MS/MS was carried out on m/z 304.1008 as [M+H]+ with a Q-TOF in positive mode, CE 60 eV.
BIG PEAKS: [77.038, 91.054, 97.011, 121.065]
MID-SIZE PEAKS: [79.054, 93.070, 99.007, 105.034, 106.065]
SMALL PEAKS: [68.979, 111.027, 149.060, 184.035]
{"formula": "C16H17NO3S", "smiles": "COC(=O)C(NC(=O)CCc1cccs1)c1ccccc1"}
